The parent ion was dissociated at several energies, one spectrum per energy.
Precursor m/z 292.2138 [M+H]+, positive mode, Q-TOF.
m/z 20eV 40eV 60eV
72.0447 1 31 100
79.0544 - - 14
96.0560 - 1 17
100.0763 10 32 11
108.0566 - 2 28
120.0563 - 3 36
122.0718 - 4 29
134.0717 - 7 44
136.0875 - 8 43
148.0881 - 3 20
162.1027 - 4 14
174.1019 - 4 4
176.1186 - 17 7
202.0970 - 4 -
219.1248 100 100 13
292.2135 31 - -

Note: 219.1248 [C11H15N4O+] is the top peak at low CE, replaced by 72.0447 [C3H6NO+] once the energy is high.
1. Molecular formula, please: C15H25N5O
2. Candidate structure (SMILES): CCN(CC)C(=O)N1CCCC(c2nncn2C2CC2)C1
